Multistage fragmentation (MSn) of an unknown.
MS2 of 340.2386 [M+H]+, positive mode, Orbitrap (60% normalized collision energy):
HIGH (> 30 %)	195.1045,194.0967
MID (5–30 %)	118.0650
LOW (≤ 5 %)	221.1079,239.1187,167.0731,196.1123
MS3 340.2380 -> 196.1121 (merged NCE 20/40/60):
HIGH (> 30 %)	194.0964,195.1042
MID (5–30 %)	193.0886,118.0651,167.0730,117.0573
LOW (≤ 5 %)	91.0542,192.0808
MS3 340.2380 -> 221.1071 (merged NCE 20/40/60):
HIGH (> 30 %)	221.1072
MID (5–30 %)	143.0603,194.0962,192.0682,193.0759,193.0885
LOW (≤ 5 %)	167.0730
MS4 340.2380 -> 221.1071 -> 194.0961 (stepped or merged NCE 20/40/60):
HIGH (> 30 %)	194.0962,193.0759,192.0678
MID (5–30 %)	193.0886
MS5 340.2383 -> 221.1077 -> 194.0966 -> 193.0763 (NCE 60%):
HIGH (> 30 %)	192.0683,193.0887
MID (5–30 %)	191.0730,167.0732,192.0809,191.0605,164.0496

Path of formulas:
C21H30N3O+ -(C7H16N2O)-> C14H14N+
C21H30N3O+ -(C6H17NO)-> C15H13N2+ -(CHN)-> C14H12N+
1. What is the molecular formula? C21H29N3O
2. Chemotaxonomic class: Organoheterocyclic compounds > Pyridines and derivatives > Pheniramines
3. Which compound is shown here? disopyramide
4. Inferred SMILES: CC(C)N(CCC(C(N)=O)(c1ccccc1)c1ccccn1)C(C)C
